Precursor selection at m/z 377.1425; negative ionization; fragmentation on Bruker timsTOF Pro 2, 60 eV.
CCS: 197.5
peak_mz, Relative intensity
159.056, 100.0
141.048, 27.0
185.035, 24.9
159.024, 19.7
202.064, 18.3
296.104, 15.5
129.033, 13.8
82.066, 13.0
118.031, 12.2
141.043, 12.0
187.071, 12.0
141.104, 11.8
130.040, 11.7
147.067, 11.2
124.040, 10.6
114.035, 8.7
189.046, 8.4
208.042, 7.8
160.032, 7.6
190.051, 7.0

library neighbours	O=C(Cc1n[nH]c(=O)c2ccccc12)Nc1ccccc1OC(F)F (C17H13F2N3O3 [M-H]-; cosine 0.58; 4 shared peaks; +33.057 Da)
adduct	[M-H]-
formula	C18H20F2N4O3
fragments	296.104 C16H14N3O3-; 185.035 C10H5N2O2-; 159.056 C9H7N2O-; 147.067 C7H7N4-; 141.104 C7H13N2O-; 130.040 C7H4N3-; 124.040 C6H6NO2-; 82.066 C5H8N-
smiles	CNC(=O)C1CCCN(C(=O)c2c[nH]nc2-c2cccc(OC(F)F)c2)C1
